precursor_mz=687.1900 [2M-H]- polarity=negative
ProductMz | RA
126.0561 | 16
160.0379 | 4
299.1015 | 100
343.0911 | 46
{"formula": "C15H15F3N2O4", "groups": "carboxylic acid, amide, lactam, benzene ring, trifluoromethyl", "smiles": "CC(C(=O)O)C(=O)NC1CCN(c2ccccc2C(F)(F)F)C1=O", "instrument": "Bruker timsTOF Pro 2", "collision_energy": "stepped 20/40/60 eV", "ccs": "237.4"}
